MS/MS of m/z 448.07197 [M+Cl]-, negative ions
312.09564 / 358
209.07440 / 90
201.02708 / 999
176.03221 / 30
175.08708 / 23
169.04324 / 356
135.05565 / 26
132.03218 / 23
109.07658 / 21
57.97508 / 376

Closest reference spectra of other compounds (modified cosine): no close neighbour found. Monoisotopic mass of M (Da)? 413.1021. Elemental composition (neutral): C18H18F3N3O3S. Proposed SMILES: CC(C)c1cc(=O)n2c(n1)SCC2CC(=O)Nc1ccc(OC(F)(F)F)cc1. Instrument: Orbitrap ID-X. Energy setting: NCE 60%.
